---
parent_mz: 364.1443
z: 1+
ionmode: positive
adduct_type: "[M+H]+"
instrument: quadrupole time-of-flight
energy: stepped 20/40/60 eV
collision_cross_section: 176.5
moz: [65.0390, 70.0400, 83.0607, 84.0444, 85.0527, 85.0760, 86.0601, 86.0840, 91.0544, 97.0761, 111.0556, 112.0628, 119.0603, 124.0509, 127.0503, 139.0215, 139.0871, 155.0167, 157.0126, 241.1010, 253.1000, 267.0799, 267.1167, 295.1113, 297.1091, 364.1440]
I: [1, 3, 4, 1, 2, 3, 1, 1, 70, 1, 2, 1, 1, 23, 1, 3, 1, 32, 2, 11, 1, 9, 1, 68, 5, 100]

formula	C16H21N5O3S
smiles	O=S(=O)(c1ccc(C)cc1)N1CCN(C(=O)CCn2cncn2)CC1
name	1-[4-(4-methylbenzenesulfonyl)piperazin-1-yl]-3-(1H-1,2,4-triazol-1-yl)propan-1-one
